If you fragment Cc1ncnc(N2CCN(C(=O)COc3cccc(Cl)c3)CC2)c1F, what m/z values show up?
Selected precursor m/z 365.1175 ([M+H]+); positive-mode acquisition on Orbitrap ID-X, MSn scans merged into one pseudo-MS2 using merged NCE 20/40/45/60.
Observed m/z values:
Ion at 126.059, int. 0.186
Ion at 128.062, int. 0.172 (C5H7FN3+)
Ion at 140.062, int. 0.449 (C6H7FN3+)
Ion at 152.062, int. 0.136 (C7H7FN3+)
Ion at 153.069, int. 0.199
Ion at 154.077, int. 0.365 (C7H9FN3+)
Ion at 195.104, int. 0.262 (C9H12FN4+)
Ion at 365.117, int. 1.000 (C17H19ClFN4O2+)
